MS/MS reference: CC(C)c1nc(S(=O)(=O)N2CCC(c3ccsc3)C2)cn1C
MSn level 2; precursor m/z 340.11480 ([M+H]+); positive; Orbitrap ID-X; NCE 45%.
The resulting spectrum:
>30%: [42.03389, 137.04198, 205.06416]
5-30%: [58.99500, 97.01059, 103.05420, 123.09163, 135.02632, 152.05276, 187.05370, 216.08028, 340.11438]
